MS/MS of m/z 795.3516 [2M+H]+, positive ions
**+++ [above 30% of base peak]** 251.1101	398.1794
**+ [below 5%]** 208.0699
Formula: C21H21F2N5O
Fragments: 251.1101 C12H13F2N4+
Smiles: O=C(NCCc1ccccc1)N1CCn2c(Cc3cccc(F)c3F)nnc2C1
Name: 3-[(2,3-difluorophenyl)methyl]-N-(2-phenylethyl)-5H,6H,7H,8H-[1,2,4]triazolo[4,3-a]pyrazine-7-carboxamide
Instrument: Bruker timsTOF Pro 2
Collision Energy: 60 eV
Ccs: 269.1
